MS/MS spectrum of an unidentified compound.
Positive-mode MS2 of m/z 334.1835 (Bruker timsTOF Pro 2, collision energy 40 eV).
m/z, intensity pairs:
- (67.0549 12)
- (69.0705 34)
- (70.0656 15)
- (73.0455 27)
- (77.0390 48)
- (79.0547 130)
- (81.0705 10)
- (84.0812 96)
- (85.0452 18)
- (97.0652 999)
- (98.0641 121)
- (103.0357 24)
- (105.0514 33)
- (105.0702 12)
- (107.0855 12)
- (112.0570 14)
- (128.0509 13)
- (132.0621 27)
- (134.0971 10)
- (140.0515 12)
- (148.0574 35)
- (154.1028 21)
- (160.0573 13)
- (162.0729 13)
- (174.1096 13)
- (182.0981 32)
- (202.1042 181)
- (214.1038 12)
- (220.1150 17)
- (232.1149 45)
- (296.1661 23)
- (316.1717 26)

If [M+H]+ is correct, the neutral compound is 334.1835 - 1.0073 = 333.1762 Da.
With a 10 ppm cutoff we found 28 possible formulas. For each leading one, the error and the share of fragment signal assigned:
C11H23N7O5 +0.5 ppm, 88%
C16H25F2NO4 +3.2 ppm, 93%
C14H22F3N5O -4.3 ppm, 88%
C19H24FNO3 +6.6 ppm, 90%
C10H24N9O2P -8.5 ppm, 85%
Both C16H25F2NO4 and C19H24FNO3 account for the product ions equally. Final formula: C16H25F2NO4 (+3.2 ppm, RDBE 4).
Identify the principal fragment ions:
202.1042 C10H14F2NO+, loss of C6H12O3
97.0652 C6H9O+, loss of C10H17F2NO3
84.0812 C5H10N+, loss of C11H16F2O4
79.0547 C6H7+, loss of C10H19F2NO4
77.0390 C6H5+, loss of C10H21F2NO4
Annotated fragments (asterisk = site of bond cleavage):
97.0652 *CC1(*)CCCOC1
Identification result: 1-{2,2-dimethyl-1,8-dioxa-4-azaspiro[5.5]undecan-4-yl}-2,2-difluoro-2-(1-hydroxycyclobutyl)ethan-1-one (C16H25F2NO4) with SMILES C1N(C(=O)C(F)(F)C2(O)CCC2)CC2(CCCOC2)OC1(C)C.
